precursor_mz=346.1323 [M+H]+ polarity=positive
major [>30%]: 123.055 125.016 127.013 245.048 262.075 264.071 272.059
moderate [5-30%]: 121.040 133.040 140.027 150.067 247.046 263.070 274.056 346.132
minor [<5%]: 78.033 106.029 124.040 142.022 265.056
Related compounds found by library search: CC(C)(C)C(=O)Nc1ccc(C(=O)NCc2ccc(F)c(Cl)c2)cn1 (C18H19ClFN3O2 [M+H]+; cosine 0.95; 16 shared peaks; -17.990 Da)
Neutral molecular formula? C18H20ClN3O2
Top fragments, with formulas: 272.059 C14H11ClN3O+, 262.075 C13H13ClN3O+, 245.048 C13H10ClN2O+, 140.027 C7H7ClN+, 133.040 C7H5N2O+, 125.016 C7H6Cl+, 123.055 C6H7N2O+, 121.040 C6H5N2O+
Index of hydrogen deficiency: 10
Molecular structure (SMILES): N(C(=O)C(C)(C)C)c1ccc(C(=O)NCc2ccc(Cl)cc2)cn1
Title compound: N-[(4-chlorophenyl)methyl]-6-(2,2-dimethylpropanamido)pyridine-3-carboxamide
Instrument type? Bruker timsTOF Pro 2
Which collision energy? 40 eV
CCS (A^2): 197.3
